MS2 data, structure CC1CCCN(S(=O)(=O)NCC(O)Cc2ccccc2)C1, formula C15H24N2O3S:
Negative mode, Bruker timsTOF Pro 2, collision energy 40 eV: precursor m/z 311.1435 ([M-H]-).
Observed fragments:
162.0596 ... 1000 C6H12NO2S-
219.0809 ... 750 C8H15N2O3S-
63.9636 ... 418 O2S-
177.0705 ... 413 C6H13N2O2S-
293.1338 ... 334 C15H21N2O2S-
91.0561 ... 304 C7H7-
64.9707 ... 231 HO2S-
119.9748 ... 52 C2H2NO3S-
77.9651 ... 21 NO2S-
